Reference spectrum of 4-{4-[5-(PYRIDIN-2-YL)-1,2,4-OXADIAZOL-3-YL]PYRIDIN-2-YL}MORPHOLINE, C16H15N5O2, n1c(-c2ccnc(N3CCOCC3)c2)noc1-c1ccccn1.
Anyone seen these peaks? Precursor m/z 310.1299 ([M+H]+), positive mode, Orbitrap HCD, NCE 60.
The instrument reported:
<peaks>
> 162.0663|100
> 96.0443|37
> 146.0714|15
> 206.0928|15
> 266.1040|14 C14H12N5O+
> 124.0394|5
> 188.0820|4
> 78.0338|3 C5H4N+
</peaks>
